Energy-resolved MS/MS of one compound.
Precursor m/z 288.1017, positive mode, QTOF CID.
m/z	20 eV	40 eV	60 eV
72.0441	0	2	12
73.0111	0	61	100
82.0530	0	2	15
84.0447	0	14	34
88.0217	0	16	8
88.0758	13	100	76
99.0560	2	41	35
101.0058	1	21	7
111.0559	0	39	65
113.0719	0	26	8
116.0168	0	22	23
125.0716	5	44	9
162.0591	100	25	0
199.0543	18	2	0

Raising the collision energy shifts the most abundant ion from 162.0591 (C6H12NO2S+) to 73.0111 (C3H5S+).
Adduct: [M+H]+
Fragments: 199.0543 C8H11N2O2S+; 162.0591 C6H12NO2S+; 125.0716 C6H9N2O+; 116.0168 C4H6NOS+; 113.0719 C5H9N2O+; 111.0559 C5H7N2O+; 101.0058 C4H5OS+; 99.0560 C4H7N2O+
Formula: C11H17N3O4S
Smiles: CON(C)C(=O)CSC(C)C(=O)Nc1cc(C)on1
